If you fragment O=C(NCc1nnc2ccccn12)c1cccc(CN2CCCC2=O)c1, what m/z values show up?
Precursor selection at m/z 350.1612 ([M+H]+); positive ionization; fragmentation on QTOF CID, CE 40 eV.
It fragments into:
- 78.0346|42
- 91.0551|80
- 119.0496|999
- 132.0561|691
- 146.0972|21
- 174.0918|64
- 202.0868|698
- 220.0972|33
Ion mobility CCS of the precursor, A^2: 177.7
